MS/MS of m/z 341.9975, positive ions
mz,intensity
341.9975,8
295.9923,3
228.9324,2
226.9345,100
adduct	[M+H]+
formula	C13H12BrNO5
neutral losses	CH2O2 (formic acid (or H2O + CO)) to 295.9923
smiles	O=C(O)C1CCCN1C(=O)c1cc(Br)c2c(c1)OCO2
instrument	Bruker timsTOF Pro 2
collision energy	20 eV
ccs	166.0
